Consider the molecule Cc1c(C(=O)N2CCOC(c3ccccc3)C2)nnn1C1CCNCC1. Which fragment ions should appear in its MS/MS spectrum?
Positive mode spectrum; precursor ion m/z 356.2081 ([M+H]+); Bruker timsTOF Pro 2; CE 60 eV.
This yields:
77.0388/0.18 (C6H5+); 80.0496/0.18; 82.0654/1.00 (C5H8N+); 84.0447/0.17 (C4H6NO+); 84.0813/0.75 (C5H10N+); 91.0546/0.31 (C7H7+); 93.0578/0.19; 94.0654/0.16; 103.0546/0.16 (C8H7+); 105.0703/0.17 (C8H9+); 108.0813/0.60 (C7H10N+); 124.0764/0.21; 128.0500/0.93 (C9H6N+); 128.0627/0.14 (C10H8+); 136.0764/0.83 (C8H10NO+); 143.0734/0.48 (C10H9N+)
Collision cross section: 199.5
